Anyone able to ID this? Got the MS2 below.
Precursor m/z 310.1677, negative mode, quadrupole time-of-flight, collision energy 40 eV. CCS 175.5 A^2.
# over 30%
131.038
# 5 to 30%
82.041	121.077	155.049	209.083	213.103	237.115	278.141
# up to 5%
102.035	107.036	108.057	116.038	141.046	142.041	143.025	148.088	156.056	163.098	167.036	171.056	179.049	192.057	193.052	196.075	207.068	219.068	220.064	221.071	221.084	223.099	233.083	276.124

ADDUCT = [M-H]-
NEUTRAL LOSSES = CH4O (methanol) to 278.141
FORMULA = C17H21N5O
SMILES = COc1ccc(C#N)cc1CN1CCCCC1c1n[nH]c(C)n1
